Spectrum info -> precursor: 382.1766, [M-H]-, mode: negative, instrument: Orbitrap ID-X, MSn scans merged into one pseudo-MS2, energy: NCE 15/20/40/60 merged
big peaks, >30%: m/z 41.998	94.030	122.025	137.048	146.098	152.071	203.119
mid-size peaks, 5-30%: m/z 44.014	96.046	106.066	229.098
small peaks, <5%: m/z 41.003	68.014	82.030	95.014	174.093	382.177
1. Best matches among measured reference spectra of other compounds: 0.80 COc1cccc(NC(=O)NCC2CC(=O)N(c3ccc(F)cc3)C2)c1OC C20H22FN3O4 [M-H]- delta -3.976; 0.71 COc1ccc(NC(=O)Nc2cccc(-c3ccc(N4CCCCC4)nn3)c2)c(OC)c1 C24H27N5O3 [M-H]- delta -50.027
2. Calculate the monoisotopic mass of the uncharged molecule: 383.1845
3. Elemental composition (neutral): C21H25N3O4
4. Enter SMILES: COc1ccc(NC(=O)NCC2CC(=O)N(c3ccc(C)cc3)C2)cc1OC
